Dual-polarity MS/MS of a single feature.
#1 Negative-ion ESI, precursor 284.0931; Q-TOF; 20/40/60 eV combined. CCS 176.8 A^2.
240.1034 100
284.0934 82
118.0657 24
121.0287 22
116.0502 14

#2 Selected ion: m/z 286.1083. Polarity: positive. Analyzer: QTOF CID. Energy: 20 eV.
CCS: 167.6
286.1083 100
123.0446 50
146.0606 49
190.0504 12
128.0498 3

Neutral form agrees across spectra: 285.1004 from 284.0931 as [M-H]-, 285.1010 from 286.1083 as [M+H]+.
Formula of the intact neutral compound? C16H15NO4. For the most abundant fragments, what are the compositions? from the [M-H]- precursor, 240.1034 C15H14NO2-, 121.0287 C7H5O2-, 118.0657 C8H8N-, 116.0502 C8H6N-. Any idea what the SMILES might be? CCc1ccc(C(=O)N2CCc3cc(C(=O)O)ccc32)o1.
